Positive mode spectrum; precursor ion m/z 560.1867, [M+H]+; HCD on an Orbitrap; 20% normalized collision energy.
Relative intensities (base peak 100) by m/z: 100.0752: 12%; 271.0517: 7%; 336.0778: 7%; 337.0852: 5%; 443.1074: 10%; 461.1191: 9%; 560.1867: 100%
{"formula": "C30H27ClFN5O3", "smiles": "CC#CC(=NOCC1COCCN1)c1ccc2ncnc(Nc3ccc(OCc4cccc(F)c4)c(Cl)c3)c2c1", "name": "Epertinib"}
